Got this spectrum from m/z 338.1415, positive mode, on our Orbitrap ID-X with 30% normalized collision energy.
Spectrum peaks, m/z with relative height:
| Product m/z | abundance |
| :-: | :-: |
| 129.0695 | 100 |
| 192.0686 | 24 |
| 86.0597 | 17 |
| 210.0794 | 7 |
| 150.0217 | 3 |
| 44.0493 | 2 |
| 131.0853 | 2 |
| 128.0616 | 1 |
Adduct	[M+H]+
Formula	C17H23NO4S
Smiles	CC(C)S(=O)(=O)CC(=O)N1CCOC2(CCc3ccccc32)C1
